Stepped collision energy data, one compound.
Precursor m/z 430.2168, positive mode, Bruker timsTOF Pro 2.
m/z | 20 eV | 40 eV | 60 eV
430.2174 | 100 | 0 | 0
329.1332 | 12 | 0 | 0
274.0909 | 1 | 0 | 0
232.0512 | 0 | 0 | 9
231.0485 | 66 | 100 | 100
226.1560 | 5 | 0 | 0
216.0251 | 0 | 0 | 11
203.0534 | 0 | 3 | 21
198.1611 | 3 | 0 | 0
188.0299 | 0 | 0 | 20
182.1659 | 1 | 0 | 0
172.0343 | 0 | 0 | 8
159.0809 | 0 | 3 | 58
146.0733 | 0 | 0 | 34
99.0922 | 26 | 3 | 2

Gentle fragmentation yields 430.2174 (C23H32N3O3S+) as the main ion, while stronger fragmentation makes 231.0485 (C13H11O2S+) the main ion.
Question: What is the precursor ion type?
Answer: [M+H]+
Question: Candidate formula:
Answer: C23H31N3O3S
Question: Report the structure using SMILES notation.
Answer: CCC(C)NC(=O)CN1CCN(C(=O)c2cc(-c3ccc(OC)cc3)c(C)s2)CC1
Question: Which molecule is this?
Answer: N-(butan-2-yl)-2-{4-[4-(4-methoxyphenyl)-5-methylthiophene-2-carbonyl]piperazin-1-yl}acetamide
